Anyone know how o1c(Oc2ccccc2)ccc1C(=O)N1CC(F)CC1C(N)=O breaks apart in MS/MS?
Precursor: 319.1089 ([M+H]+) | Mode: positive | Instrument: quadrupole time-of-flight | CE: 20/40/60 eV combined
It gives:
30-100% | 187.038 [C11H7O3+]
5-30% | 95.074 220.082 250.063
Collision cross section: 247.0
